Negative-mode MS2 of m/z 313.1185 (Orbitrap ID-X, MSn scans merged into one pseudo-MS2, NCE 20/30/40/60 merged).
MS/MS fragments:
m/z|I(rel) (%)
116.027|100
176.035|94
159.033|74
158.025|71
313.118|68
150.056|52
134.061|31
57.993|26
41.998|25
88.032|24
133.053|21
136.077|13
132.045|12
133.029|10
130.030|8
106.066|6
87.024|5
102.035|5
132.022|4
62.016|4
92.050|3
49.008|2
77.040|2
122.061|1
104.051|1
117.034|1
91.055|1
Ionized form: [M-H]-. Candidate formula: C17H18N2O4. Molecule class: Benzene and substituted derivatives / Phenylacetamides. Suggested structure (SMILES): N(O)C(=O)c1ccc(CC(=O)N(CCO)c2ccccc2)cc1. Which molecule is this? HPOB.
